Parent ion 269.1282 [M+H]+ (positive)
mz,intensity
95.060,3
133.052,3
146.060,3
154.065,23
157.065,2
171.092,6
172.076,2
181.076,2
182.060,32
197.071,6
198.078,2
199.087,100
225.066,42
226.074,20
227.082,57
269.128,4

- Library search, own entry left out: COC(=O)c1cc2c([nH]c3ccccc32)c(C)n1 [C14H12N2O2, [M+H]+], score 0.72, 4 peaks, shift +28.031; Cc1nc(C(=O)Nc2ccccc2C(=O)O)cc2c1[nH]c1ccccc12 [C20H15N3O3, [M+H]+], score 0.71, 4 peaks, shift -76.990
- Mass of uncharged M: 268.1212
- Formulas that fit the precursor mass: C16H16N2O2 (-0.9 ppm), C8H20N4O4S (+1.5 ppm), C11H16F4N2O (+3.9 ppm), C11H19F3N2S (-4.4 ppm); 11 CHNOPSFCl formulas within 5 ppm
- What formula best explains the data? C16H16N2O2
- Which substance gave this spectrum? 5-[2-(propan-2-yloxy)phenyl]-1H,2H,3H-pyrrolo[2,3-b]pyridin-2-one
- Identify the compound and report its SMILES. CC(C)Oc1ccccc1-c1cnc2c(c1)CC(=O)N2
- MS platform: Orbitrap ID-X
- Which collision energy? 45% (normalized)
